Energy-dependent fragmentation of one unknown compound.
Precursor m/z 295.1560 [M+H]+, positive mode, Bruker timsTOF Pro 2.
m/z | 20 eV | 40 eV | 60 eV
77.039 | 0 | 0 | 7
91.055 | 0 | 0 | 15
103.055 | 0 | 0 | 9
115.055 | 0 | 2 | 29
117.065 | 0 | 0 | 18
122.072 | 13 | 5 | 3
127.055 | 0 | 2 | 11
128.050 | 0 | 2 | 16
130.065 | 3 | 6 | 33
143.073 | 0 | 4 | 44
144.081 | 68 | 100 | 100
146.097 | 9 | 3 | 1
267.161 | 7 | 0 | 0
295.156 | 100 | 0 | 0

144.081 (C10H10N+) becomes the base peak at high energy, while 295.156 (C17H19N4O+) holds that role at low energy.
fragments: 144.081 C10H10N+, 143.073 C10H9N+, 130.065 C9H8N+, 128.050 C9H6N+, 127.055 C10H7+, 122.072 C6H8N3+, 115.055 C9H7+
formula: C17H18N4O
smiles: c12cn[nH]c1CCN(C(=O)Cn1c(C)cc3ccccc31)C2
